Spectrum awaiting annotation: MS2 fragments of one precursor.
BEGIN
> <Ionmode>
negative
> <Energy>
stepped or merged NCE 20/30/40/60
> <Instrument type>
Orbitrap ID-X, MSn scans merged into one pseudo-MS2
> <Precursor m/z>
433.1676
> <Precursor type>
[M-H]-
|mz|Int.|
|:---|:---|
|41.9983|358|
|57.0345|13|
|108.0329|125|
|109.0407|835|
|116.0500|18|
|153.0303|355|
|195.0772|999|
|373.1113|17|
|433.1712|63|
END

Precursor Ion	C24H22FN4O3-
Diagnostic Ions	41.9983 = cyanate
Formula	C24H23FN4O3
Rdbe	15
Smiles	CC1=C(C(=O)OC(C)C)C(c2cn(-c3ccccc3)nc2-c2ccc(F)cc2)NC(=O)N1
